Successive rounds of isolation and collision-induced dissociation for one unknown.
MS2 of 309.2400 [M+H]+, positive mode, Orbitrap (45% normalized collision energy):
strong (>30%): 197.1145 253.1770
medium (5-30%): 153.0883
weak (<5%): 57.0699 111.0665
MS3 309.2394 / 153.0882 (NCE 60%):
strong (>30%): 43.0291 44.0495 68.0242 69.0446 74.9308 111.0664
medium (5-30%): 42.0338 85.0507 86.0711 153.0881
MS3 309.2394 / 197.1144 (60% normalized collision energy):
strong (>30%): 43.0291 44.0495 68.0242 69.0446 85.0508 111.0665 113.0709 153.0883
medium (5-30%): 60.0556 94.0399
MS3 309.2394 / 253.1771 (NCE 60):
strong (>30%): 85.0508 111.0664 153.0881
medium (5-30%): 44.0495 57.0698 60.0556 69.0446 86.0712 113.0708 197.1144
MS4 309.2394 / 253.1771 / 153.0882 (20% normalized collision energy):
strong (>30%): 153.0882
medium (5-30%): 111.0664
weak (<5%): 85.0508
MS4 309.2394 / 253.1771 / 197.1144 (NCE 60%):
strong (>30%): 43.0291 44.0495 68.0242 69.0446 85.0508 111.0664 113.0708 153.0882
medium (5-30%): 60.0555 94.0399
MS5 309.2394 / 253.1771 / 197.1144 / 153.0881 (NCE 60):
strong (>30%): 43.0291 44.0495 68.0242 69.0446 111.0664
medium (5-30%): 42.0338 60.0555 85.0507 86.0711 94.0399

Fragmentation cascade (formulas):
C15H29N6O+, minus C8H16 gives C7H13N6O+
C15H29N6O+, minus C4H8 gives C11H21N6O+, minus C4H8 gives C7H13N6O+, minus C2H4O gives C5H9N6+
Formula	C15H28N6O
Name	N~2~-(sec-butyl)-N~4~-(tert-butyl)-6-(4-morpholinyl)-1,3,5-triazine-2,4-diamine
Smiles	CCC(C)Nc1nc(NC(C)(C)C)nc(N2CCOCC2)n1
